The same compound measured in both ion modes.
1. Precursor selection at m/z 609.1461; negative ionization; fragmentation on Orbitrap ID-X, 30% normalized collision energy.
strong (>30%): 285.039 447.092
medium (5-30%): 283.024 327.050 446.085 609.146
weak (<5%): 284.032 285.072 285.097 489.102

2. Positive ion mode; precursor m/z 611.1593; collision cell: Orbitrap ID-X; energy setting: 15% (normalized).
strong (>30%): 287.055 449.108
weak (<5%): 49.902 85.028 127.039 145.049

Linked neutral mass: 610.1534 from 609.1461 as [M-H]-; 610.1520 from 611.1593 as [M+H]+
Formula	C27H30O16
Fragments	from the [M+H]+ precursor, 449.108 C21H21O11+, 287.055 C15H11O6+, 145.049 C6H9O4+, 85.028 C4H5O2+
Np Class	Shikimates and Phenylpropanoids; Flavonoids; Flavonols
Name	Kaempferol 3,7-diglucoside
Smiles	C1(O)C(O)C(CO)OC(Oc2c(-c3ccc(O)cc3)oc3cc(OC4OC(CO)C(O)C(O)C4O)cc(O)c3c2=O)C1O
Reported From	Vicia faba, Trigonella foenum-graecum, Wisteria floribunda, Vicia sepium and others
